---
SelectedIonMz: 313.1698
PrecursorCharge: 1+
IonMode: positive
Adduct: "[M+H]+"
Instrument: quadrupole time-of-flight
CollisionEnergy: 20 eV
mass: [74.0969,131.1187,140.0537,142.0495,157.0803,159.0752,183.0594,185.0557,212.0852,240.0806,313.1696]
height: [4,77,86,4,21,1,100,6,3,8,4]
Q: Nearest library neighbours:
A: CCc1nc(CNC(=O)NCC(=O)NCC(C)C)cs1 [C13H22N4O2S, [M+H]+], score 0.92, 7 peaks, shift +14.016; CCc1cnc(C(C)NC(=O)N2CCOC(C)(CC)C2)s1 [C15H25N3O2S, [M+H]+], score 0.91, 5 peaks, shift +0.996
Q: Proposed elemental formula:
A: C14H24N4O2S
Q: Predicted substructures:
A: amide, urea, thiazole
Q: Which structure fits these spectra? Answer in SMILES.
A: CCC(NC(=O)NCC(=O)NCC(C)C)c1nc(C)cs1
